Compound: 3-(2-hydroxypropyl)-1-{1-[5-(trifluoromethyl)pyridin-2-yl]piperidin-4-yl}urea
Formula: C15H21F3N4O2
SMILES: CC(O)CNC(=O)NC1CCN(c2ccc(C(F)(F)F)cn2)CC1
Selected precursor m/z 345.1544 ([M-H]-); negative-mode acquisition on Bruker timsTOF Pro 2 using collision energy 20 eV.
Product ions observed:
above 30% of base peak: 100.040 [C4H6NO2-], 244.107 [C11H13F3N3-], 345.154 [C15H20F3N4O2-]
5-30%: 100.044, 161.033 [C6H4F3N2-], 162.033, 270.087 [C12H11F3N3O-]
below 5%: 161.029
